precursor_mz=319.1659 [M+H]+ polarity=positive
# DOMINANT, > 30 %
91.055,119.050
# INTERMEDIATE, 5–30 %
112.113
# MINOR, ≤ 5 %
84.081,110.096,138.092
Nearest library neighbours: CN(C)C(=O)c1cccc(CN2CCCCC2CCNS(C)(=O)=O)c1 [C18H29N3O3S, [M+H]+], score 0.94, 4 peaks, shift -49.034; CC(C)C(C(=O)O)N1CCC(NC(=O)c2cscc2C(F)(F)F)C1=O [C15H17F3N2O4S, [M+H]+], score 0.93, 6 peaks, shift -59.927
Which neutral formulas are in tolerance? C17H22N2O4 (+2.1 ppm), C18H18N6 (-2.1 ppm), C15H19FN6O (-5.7 ppm), C7H21ClF2N10 (-6.6 ppm); 33 CHNOPSFCl formulas within 10 ppm
What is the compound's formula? C17H22N2O4
Compute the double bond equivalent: 8
Propose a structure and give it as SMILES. Cc1ccccc1C(=O)NC1CCN(C(C(=O)O)C(C)C)C1=O
Instrument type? Bruker timsTOF Pro 2
Energy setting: 40 eV
CCS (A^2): 177.1
